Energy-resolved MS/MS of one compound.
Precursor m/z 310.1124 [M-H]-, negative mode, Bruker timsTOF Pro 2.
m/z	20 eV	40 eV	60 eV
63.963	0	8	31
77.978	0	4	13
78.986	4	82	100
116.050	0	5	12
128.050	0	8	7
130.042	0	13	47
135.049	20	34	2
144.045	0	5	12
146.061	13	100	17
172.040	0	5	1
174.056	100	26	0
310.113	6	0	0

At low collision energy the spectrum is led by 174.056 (C10H8NO2-); at high energy, 78.986 (CH3O2S-) takes over.
FRAGMENTS: 174.056 C10H8NO2-; 146.061 C9H8NO-; 144.045 C9H6NO-; 135.049 C5H11O2S-; 130.042 C9H6O-; 116.050 C8H6N-; 78.986 CH3O2S-; 77.978 CH2O2S-
FORMULA: C15H21NO4S
SMILES: CC(C)(C)S(=O)(=O)CC(=O)NC1c2ccccc2CC1O
